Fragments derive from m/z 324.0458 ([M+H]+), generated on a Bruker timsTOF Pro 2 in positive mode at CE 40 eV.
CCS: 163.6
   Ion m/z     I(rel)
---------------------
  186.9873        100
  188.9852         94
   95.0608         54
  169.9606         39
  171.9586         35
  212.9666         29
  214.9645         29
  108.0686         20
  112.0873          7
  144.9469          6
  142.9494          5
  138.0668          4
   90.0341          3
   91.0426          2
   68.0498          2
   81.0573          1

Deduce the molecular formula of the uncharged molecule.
C12H14BrN5O
Report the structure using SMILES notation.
Cc1nc(NC(=O)NCCc2cn[nH]c2)ccc1Br
